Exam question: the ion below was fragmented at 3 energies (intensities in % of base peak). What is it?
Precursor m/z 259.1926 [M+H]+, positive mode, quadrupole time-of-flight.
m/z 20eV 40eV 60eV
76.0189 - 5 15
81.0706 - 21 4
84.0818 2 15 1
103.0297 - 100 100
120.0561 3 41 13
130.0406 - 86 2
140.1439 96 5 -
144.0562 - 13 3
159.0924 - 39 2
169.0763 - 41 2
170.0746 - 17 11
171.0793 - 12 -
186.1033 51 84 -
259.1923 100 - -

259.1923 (C15H23N4+) rules the low-energy spectrum, and 103.0297 (C6H3N2+) rules the high-energy one.
- Composition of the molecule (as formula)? C15H22N4
- Candidate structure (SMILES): CC1(C)CC(Nc2ncccc2C#N)CC(C)(C)N1
